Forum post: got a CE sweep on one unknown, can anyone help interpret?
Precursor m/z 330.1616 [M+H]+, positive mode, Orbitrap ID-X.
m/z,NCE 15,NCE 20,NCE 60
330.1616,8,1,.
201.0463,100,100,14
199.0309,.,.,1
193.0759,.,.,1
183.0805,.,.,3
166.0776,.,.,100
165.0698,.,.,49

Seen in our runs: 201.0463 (C13H10Cl+) tops the low-energy scan, 166.0776 (C13H10+) tops the high-energy scan.
1. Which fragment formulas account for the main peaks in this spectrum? 201.0463 C13H10Cl+, 166.0776 C13H10+, 165.0698 C13H9+
2. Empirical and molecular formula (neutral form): C20H24ClNO
3. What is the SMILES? Clc1ccc(C(OCCN2CCCCC2)c2ccccc2)cc1
4. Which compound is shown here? cloperastine
